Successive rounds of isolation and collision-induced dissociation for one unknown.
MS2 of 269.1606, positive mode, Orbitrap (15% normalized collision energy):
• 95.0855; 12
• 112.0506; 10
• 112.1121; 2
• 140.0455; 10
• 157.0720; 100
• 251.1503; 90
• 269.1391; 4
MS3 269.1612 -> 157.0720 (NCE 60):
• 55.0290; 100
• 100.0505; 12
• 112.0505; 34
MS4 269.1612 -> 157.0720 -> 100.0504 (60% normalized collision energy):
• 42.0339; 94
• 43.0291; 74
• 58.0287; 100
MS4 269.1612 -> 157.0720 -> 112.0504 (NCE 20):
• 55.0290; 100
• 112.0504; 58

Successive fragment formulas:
C12H21N4O3+ -(C7H12O)-> C5H9N4O2+ -(C2H3NO)-> C3H6N3O+
C12H21N4O3+ -(C7H12O)-> C5H9N4O2+ -(CH3NO)-> C4H6N3O+
Which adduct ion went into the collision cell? [M+H]+. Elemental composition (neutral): C12H20N4O3. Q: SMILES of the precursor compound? Cn1cnn(CC(=O)NCC2(O)CCCCC2)c1=O.
